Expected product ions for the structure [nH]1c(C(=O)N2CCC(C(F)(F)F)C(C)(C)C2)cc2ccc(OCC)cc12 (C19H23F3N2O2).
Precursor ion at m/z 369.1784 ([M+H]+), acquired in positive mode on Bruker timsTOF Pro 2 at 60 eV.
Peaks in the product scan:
<pre>
peak 188.0717 11 [C11H10NO2+]
peak 166.0850 45 [C7H11F3N+]
peak 160.0768 10
peak 160.0405 32 [C9H6NO2+]
peak 152.0693 100 [C6H9F3N+]
peak 133.0657 4
peak 132.0493 52
peak 125.0768 7
peak 123.0613 4
peak 105.0344 55
peak 103.0367 5 [C5H5F2+]
peak 97.0455 7
peak 91.0358 5 [C4H5F2+]
peak 83.0738 5 [C5H9N+]
peak 82.0657 5 [C5H8N+]
</pre>
CCS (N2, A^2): 188.9
